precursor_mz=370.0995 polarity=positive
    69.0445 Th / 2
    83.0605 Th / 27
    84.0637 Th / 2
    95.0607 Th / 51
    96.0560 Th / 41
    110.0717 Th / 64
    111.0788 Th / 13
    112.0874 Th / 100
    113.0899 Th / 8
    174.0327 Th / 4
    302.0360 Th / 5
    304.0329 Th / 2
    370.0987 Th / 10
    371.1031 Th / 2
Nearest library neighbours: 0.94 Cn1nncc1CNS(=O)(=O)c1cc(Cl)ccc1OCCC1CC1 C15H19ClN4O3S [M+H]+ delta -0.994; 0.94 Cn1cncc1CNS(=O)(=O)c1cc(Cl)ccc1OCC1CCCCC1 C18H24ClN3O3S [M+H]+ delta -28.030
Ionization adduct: [M+H]+
Elemental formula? C16H20ClN3O3S
Identify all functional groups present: sulfonamide; benzene ring; imidazole; aryl chloride
Structure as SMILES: Cn1cncc1CNS(=O)(=O)c1cc(Cl)ccc1OCCC1CC1
Which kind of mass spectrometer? Bruker timsTOF Pro 2
CE: 40 eV
CCS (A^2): 189.5
